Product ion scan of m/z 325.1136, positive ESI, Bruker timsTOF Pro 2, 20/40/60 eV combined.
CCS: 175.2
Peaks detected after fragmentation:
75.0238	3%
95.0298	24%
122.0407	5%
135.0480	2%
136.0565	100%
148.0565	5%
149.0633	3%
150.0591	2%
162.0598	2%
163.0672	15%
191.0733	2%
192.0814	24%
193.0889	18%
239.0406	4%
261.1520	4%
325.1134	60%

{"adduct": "[M+H]+", "neutral_mass": "324.1056", "formula": "C14H17FN4O2S", "fragments": "239.0406 C9H8FN4OS+; 193.0889 C9H10FN4+; 95.0298 C6H4F+", "groups": "sulfonamide, benzene ring, aryl fluoride", "smiles": "C=CCCCS(=O)(=O)Nc1nnn(-c2ccc(F)cc2)c1C", "name": "N-[1-(4-fluorophenyl)-5-methyl-1H-1,2,3-triazol-4-yl]pent-4-ene-1-sulfonamide"}
